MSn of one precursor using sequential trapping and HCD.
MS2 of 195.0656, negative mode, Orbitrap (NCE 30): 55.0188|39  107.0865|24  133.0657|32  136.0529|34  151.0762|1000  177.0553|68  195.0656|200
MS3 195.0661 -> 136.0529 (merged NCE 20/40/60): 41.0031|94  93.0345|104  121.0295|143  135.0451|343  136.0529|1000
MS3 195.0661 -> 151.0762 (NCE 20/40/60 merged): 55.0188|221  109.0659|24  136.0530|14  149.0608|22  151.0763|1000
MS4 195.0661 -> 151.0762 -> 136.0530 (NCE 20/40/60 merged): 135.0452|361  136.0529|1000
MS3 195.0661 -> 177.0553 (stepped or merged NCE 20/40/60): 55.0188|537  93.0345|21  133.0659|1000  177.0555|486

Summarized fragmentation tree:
C10H11O4- -(C2H3O2)-> C8H8O2-
C10H11O4- -(CO2)-> C9H11O2- -(CH3)-> C8H8O2-
C10H11O4- -(H2O)-> C10H9O3-
- which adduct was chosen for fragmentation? [M-H]-
- What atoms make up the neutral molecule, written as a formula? C10H12O4
- What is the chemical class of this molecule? Benzoic acids and derivatives
- Give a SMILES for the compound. Oc1c(C)c(O)c(C)c(C)c1C(=O)O
- Identify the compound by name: 2,4-dihydroxy-3,5,6-trimethylbenzoic acid
- Organism(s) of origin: Umbelopsis ramanniana, Aspergillus nidulans
